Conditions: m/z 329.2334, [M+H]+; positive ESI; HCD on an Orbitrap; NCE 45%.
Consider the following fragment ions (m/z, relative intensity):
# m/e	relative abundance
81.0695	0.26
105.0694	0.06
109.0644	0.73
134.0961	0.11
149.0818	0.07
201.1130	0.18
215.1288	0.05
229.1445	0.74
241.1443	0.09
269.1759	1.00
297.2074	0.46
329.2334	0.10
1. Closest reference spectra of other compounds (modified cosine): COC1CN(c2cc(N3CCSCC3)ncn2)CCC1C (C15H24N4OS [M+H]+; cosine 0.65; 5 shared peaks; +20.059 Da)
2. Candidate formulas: C19H28N4O (-0.6 ppm), C9H26F2N10O (+0.6 ppm), C11H30ClFN8 (-1.4 ppm), C16H29FN4O2 (-4.1 ppm), C12H25FN10 (+4.1 ppm); 8 CHNOPSFCl formulas within 5 ppm
3. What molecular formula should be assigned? C19H28N4O
4. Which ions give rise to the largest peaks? 297.2074 C18H25N4+, 269.1759 C16H21N4+, 229.1445 C13H17N4+, 109.0644 C7H9O+, 81.0695 C6H9+
5. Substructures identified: methoxy, benzene ring, piperidine
6. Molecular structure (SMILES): CCn1c(Cc2ccccc2C)nnc1N1CCCC(C)(OC)C1
